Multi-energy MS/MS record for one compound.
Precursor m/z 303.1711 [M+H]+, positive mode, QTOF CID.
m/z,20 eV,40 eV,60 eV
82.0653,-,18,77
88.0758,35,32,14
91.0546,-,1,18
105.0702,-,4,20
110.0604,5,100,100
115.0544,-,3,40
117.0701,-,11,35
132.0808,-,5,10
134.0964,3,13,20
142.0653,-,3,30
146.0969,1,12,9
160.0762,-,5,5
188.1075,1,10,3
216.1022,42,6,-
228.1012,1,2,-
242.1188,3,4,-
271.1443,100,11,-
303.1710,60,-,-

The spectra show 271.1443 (C16H19N2O2+) as the strongest signal at low energy, with 110.0604 (C6H8NO+) taking its place at high energy.
Exercise: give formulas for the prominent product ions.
271.1443 C16H19N2O2+, 216.1022 C13H14NO2+, 146.0969 C10H12N+, 142.0653 C10H8N+, 134.0964 C9H12N+, 117.0701 C9H9+, 115.0544 C9H7+, 110.0604 C6H8NO+
Provide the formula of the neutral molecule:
C17H22N2O3
Inferred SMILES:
COCCN1CC(C(=O)N2CCc3ccccc3C2)CC1=O
